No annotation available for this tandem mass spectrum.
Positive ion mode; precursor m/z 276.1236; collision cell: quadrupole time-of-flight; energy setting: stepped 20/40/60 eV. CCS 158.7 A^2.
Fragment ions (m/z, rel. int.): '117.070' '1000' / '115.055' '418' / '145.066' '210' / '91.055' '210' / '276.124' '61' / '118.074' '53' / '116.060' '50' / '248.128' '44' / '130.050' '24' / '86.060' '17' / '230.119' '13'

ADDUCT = [M+H]+
FORMULA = C15H17NO4
RDBE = 8
SMILES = O=C(O)C1CN(C(=O)C2(c3ccccc3)CC2)CCO1
